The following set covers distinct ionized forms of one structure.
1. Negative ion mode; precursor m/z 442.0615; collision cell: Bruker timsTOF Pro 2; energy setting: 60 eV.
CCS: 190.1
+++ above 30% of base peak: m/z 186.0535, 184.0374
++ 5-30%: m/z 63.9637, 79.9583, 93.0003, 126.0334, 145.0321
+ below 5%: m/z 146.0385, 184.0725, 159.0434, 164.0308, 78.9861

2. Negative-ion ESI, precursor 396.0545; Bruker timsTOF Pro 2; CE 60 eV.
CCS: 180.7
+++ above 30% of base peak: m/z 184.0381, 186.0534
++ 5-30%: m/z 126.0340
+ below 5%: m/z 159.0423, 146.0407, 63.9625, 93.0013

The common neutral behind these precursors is 397.0633 from 442.0615 as [M+HCOO]-; 397.0618 from 396.0545 as [M-H]-.
Q: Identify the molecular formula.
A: C15H18F3NO4S2
Q: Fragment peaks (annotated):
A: from the [M-H]- precursor, 186.0534 C9H7F3N-, 184.0381 C9H5F3N-, 159.0423 C8H6F3-, 146.0407 C9H5FN-
Q: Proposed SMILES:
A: O=S1(=O)CCCC(CS(=O)(=O)N2CCc3c2cccc3C(F)(F)F)C1
